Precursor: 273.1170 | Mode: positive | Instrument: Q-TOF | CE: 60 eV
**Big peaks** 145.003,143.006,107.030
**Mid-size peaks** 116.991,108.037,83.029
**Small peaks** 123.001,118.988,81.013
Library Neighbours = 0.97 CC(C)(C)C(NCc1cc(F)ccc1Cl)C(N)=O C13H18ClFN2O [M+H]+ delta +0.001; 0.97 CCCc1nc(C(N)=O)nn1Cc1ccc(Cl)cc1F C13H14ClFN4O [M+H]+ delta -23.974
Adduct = [M+H]+
Formula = C13H18ClFN2O
Fragments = 143.006 C7H5ClF+; 108.037 C7H5F+; 107.030 C7H4F+
Rdbe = 5
Groups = amide, secondary amine, benzene ring, aryl fluoride, aryl chloride
Smiles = CC(C)(C)C(NCc1cc(Cl)ccc1F)C(N)=O
